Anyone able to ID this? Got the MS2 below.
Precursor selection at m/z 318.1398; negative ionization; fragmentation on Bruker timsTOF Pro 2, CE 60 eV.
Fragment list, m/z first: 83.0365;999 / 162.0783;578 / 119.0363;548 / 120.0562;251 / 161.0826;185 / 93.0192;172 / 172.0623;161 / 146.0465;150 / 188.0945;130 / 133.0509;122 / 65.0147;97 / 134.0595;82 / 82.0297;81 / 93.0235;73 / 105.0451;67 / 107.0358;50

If [M-H]- is correct, the neutral compound is 318.1398 + 1.0073 = 319.1471 Da.
Of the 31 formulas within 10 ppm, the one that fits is C15H21N5OS (+1.2 ppm, RDBE 8).
Annotated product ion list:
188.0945 C9H10N5-, loss of C6H10OS
172.0623 C8H6N5-, loss of C7H14OS
162.0783 C7H8N5-, loss of C8H12OS
161.0826 C8H9N4-, loss of C7H11NOS
146.0465 C6H4N5-, loss of C9H16OS
Q: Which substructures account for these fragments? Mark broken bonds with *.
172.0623 *C(*)Nc1c(C)c(C)nc2ncnn12
162.0783 *Nc1c(C)c(C)nc2ncnn12
With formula C15H21N5OS, the structure that explains the spectrum is Cc1nc2ncnn2c(NC2CCOC3(CCSC3)C2)c1C.
